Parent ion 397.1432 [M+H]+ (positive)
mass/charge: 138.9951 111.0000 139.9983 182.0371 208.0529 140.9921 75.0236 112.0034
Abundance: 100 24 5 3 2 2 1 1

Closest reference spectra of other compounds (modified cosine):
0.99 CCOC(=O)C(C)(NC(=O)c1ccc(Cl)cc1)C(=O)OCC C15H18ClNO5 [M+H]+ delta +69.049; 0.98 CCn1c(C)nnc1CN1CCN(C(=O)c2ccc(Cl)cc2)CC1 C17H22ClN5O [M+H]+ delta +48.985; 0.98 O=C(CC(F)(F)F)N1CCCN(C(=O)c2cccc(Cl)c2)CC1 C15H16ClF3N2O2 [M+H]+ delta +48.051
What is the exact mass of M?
396.1353
Molecular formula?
C21H21ClN4O2
Which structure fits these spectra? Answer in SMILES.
Cn1c(CN2CCN(C(=O)c3ccc(Cl)cc3)CC2)nc2ccccc2c1=O
Name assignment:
2-{[4-(4-chlorobenzoyl)piperazin-1-yl]methyl}-3-methyl-3,4-dihydroquinazolin-4-one
Which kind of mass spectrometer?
Bruker timsTOF Pro 2
CE:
60 eV
CCS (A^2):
193.6
